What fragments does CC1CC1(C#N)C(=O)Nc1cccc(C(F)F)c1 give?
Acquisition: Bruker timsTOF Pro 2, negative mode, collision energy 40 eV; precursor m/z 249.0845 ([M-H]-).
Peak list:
(74.0039,0.09)
(80.0509,0.31)
(102.0349,1.00)
(120.0246,0.07)
(122.0404,0.47)
(128.0138,0.21)
(142.0467,0.52)
(148.0189,0.06)
(168.0263,0.09)
